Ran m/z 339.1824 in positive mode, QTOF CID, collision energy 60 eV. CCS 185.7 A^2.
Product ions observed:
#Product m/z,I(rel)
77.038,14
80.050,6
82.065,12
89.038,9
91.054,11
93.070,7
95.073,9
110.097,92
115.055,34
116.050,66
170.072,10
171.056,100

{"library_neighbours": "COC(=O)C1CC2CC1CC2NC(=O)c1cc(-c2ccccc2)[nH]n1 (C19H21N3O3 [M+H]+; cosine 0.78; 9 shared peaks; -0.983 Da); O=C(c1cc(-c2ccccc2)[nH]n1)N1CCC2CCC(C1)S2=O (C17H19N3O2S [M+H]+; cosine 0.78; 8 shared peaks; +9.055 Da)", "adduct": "[M+H]+", "formula": "C19H22N4O2", "diagnostic_ions": "77.038 = phenyl", "smiles": "CC(=O)N1CCCC1C1(NC(=O)c2cc(-c3ccccc3)[nH]n2)CC1", "name": "N-[1-(1-acetylpyrrolidin-2-yl)cyclopropyl]-5-phenyl-1H-pyrazole-3-carboxamide"}
